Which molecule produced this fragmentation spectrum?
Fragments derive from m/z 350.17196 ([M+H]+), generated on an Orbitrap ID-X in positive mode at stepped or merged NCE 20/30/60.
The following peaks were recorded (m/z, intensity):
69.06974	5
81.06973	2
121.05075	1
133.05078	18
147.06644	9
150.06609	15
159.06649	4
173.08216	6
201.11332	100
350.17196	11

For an [M+H]+ ion, the uncharged species has mass 350.17196 - 1.0073 = 349.1647 Da.
Exam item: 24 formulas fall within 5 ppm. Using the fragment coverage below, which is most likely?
C10H23N9O3S +0.6 ppm, 77%
C18H19N7O -1.2 ppm, 100%
C13H19F4N7 +2.5 ppm, 22%
C17H23N3O5 +2.6 ppm, 13%
C15H20FN7O2 -4.5 ppm, 100%
Rather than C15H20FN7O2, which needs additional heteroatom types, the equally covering C18H19N7O is selected (-1.2 ppm, RDBE 13).
Fragment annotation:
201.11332 C11H13N4+, loss of C7H7N3O
173.08216 C9H9N4+, loss of C9H11N3O
150.06609 C7H8N3O+, loss of C11H12N4
147.06644 C7H7N4+, loss of C11H13N3O
133.05078 C6H5N4+, loss of C12H15N3O
Structural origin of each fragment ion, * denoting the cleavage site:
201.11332 *CC1CCN(c2nccc(C#N)n2)CC1
173.08216 *CCN(CC*)c1nccc(C#N)n1
150.06609 *Oc1ccc2nc(C)cn2n1
Compound: Cc1cn2nc(OCC3CCN(c4nccc(C#N)n4)CC3)ccc2n1; Formula: C18H19N7O
